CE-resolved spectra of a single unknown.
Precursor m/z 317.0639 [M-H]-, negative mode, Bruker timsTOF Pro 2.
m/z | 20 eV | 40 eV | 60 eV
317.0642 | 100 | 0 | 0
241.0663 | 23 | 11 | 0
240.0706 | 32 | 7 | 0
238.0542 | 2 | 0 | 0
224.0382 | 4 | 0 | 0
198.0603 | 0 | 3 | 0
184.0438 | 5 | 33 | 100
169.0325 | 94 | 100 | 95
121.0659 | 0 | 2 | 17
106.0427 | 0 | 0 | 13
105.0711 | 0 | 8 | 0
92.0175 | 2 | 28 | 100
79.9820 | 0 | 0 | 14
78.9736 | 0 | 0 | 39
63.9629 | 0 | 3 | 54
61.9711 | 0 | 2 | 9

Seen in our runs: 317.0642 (C12H17N2O4S2-) tops the low-energy scan, 184.0438 (C8H10NO2S-) tops the high-energy scan.
1. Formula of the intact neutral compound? C12H18N2O4S2
2. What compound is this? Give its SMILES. CCc1ccccc1S(=O)(=O)NCC(=O)N=S(C)(C)=O
3. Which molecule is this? N-[dimethyl(oxo)-lambda6-sulfanylidene]-2-(2-ethylbenzenesulfonamido)acetamide
